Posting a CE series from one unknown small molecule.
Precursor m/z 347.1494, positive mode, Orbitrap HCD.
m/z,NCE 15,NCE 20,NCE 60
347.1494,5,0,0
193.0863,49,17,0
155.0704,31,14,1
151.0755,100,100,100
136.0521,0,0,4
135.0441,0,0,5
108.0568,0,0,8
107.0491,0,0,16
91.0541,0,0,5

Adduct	[M+H]+
Fragments	193.0863 C11H13O3+; 155.0704 C8H11O3+; 151.0755 C9H11O2+; 107.0491 C7H7O+
Formula	C19H22O6
Smiles	COc1cc(O)c(C(=O)CCc2ccc(OC)c(OC)c2)c(OC)c1
Name	3-(3,4-dimethoxyphenyl)-1-(2-hydroxy-4,6-dimethoxyphenyl)propan-1-one
